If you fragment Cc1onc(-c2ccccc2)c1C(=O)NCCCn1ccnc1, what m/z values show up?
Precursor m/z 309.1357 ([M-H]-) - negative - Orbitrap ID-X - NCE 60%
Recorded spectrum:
mz,intensity,formula
55.0183,7,C3H3O-
67.0296,7,C3H3N2-
82.0292,100,C4H4NO-
115.0421,6,C8H5N-
116.0499,23,C8H6N-
158.0604,3,C10H8NO-
